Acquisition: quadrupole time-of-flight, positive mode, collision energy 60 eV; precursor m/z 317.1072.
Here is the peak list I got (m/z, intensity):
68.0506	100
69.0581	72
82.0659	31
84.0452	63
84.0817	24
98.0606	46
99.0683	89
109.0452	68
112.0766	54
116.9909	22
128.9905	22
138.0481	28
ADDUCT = [M+H]+
FORMULA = C14H18ClFN2O3
SMILES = CC1OCCN(CCOc2ccc(F)cc2Cl)C1C(N)=O
NAME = (2R,3S)-4-[2-(2-chloro-4-fluorophenoxy)ethyl]-2-methylmorpholine-3-carboxamide
